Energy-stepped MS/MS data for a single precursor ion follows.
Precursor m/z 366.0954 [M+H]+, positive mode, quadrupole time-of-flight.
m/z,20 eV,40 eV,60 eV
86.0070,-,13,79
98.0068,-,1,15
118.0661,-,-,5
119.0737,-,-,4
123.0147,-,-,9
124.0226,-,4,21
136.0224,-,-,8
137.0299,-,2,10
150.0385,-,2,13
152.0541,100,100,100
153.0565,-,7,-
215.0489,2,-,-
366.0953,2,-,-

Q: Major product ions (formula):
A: 152.0541 C8H10NS+; 150.0385 C8H8NS+; 137.0299 C7H7NS+; 124.0226 C6H6NS+; 98.0068 C4H4NS+; 86.0070 C3H4NS+
Q: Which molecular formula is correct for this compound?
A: C16H19N3O3S2
Q: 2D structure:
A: CNC(=O)c1ccc(S(=O)(=O)NC2(c3nccs3)CCCC2)cc1
